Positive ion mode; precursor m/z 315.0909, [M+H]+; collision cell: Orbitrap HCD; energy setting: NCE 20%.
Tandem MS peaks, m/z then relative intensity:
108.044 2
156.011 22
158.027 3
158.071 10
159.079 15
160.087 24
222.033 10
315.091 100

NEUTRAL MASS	314.0837
PRECURSOR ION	C15H15N4O2S+
FRAGMENTS	160.087 C9H10N3+, 159.079 C9H9N3+, 156.011 C6H6NO2S+
FORMULA	C15H14N4O2S
RDBE	11
CLASS	Azoles / Pyrazoles
GROUPS	aniline nitrogen, sulfonamide, benzene ring, pyrazole
SMILES	Nc1ccc(S(=O)(=O)Nc2ccnn2-c2ccccc2)cc1
NAME	sulfaphenazole
